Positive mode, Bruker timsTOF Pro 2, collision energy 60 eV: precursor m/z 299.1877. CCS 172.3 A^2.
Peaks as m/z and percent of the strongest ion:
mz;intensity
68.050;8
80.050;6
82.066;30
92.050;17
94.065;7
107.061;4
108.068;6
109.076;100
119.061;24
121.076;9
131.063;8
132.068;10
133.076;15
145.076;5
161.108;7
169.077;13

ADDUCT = [M+H]+
FRAGMENTS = 169.077 C11H9N2+; 133.076 C8H9N2+; 132.068 C8H8N2+; 121.076 C7H9N2+; 119.061 C7H7N2+; 109.076 C6H9N2+; 92.050 C6H6N+; 68.050 C4H6N+
FORMULA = C17H22N4O
GROUPS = amide; aniline nitrogen; benzene ring; pyrrolidine; pyrazole
SMILES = Cc1cc(C)n(CC(=O)Nc2ccccc2N2CCCC2)n1
